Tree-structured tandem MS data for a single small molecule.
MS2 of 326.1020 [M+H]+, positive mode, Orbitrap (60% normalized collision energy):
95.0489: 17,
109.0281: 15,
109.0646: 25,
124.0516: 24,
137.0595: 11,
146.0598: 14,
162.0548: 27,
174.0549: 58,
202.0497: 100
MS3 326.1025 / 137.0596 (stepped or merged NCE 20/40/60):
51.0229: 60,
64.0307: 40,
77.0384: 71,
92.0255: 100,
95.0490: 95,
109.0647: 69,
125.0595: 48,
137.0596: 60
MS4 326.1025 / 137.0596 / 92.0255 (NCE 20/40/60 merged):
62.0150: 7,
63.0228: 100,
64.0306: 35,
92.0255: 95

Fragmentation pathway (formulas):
C18H16NO5+, minus C10H7NO3 gives C8H9O2+, minus C2H5O gives C6H4O+
Candidate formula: C18H15NO5
Q: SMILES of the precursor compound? COc1ccc(OCC(=O)Nc2cc(=O)oc3ccccc23)cc1
